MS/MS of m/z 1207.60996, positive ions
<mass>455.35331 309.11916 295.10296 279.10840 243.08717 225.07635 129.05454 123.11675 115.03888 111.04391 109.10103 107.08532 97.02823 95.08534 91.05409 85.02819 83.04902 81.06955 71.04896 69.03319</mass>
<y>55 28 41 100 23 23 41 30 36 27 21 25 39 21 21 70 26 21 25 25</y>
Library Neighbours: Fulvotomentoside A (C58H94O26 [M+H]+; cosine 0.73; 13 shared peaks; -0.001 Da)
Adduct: [M+H]+
Formula: C58H94O26
Fragments: 455.35331 C30H47O3+, 129.05454 C6H9O3+, 115.03888 C5H7O3+, 97.02823 C5H5O2+, 85.02819 C4H5O2+
Class: Lipids and lipid-like molecules > Prenol lipids > Triterpenoids
Np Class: Terpenoids > Triterpenoids > Oleanane triterpenoids
Smiles: C1(OC2C(OC3C(O)COC(OC4CCC5(C)C(CCC6(C)C5CCC5C7C(C)(O)CC(C=C(C)C)OC78CC56CO8)C4(C)C)C3OC3OC(C)C(O)C(O)C3O)OC(COC3OC(CO)C(O)C(O)C3O)C(O)C2O)OCC(O)C(O)C1O
Name: Jujuboside A
Main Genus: Ziziphus
Instrument: Orbitrap ID-X
Collision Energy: merged NCE 15/20/60
